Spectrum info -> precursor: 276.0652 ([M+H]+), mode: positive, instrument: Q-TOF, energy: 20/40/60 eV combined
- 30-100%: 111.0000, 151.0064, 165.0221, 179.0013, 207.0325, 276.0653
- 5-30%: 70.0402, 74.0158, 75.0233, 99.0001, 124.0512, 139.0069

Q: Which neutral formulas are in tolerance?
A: C12H10ClN5O (+1.9 ppm), C12H9F4NO2 (+3.6 ppm), C7H18NO6PS (-4.8 ppm), C11H11F2NO5 (-9.5 ppm); 42 CHNOPSFCl formulas within 10 ppm
Q: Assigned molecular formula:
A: C12H10ClN5O
Q: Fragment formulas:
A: 207.0325 C10H8ClN2O+; 179.0013 C8H4ClN2O+; 165.0221 C8H6ClN2+; 151.0064 C7H4ClN2+; 111.0000 C6H4Cl+
Q: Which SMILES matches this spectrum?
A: Clc1ccccc1-c1noc(CCn2cncn2)n1
